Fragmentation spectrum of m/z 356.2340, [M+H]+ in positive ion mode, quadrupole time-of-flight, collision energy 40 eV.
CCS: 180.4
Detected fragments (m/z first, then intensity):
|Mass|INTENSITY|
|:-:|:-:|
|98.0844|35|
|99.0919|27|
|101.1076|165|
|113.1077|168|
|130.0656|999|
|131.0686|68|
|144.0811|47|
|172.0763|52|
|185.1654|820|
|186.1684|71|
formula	C21H29N3O2
smiles	CC1CN(C2CCOCC2)CCN1C(=O)CCc1ccc2[nH]ccc2c1
